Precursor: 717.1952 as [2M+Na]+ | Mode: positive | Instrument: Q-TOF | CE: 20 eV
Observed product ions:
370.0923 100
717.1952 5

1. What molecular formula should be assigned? C13H16F3N5OS
